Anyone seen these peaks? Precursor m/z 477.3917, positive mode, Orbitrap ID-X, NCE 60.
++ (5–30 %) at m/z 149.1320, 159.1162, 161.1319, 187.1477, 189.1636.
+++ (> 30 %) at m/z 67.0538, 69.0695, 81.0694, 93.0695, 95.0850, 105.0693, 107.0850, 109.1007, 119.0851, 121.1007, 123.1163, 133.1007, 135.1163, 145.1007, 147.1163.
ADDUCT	[M+H]+
PRECURSOR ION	C30H53O4+
FRAGMENTS	147.1163 C11H15+, 109.1007 C8H13+, 95.0850 C7H11+
FORMULA	C30H52O4
CLASS	Prenol lipids / Triterpenoids
GROUPS	alcohol; steroid-type tetracycle; prenyl
NAME	Protopanaxatriol
SMILES	CC(C)=CCCC(C)(O)C1CCC2(C)C1C(O)CC1C3(C)CCC(O)C(C)(C)C3C(O)CC12C
MAIN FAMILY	Araliaceae
